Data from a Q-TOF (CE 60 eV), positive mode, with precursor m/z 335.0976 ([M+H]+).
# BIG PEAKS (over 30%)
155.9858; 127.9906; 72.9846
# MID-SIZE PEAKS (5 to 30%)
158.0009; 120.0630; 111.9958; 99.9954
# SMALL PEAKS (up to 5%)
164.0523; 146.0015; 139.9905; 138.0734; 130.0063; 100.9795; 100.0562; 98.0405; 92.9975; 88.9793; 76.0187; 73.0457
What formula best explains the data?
C14H17ClF2N2O3
Compound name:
1-[5-chloro-6-(propan-2-yloxy)pyridine-3-carbonyl]-3-(difluoromethyl)pyrrolidin-3-ol
Propose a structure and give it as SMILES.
CC(C)Oc1ncc(C(=O)N2CCC(O)(C(F)F)C2)cc1Cl
